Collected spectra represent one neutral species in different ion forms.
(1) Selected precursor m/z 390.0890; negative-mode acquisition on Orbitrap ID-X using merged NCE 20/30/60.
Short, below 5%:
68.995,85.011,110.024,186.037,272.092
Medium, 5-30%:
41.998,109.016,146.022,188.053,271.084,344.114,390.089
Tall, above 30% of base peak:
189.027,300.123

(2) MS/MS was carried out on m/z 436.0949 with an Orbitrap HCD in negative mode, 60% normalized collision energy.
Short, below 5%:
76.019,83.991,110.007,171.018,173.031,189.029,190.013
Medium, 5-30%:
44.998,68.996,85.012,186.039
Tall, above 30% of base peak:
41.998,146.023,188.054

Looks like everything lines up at 391.0963 from 390.0890 as [M-H]-; 391.0967 from 436.0949 as [M+HCOO]- neutral.
Formula: C19H16F3N3OS
Fragments: from the [M+HCOO]- precursor, 189.029 C7H4F3N2O-; 146.023 C6H3F3N-; 76.019 C5H2N-; 68.996 CF3-; 41.998 CNO-
Smiles: Cc1sc(CCNC(=O)c2ccc(C(F)(F)F)nc2)nc1-c1ccccc1
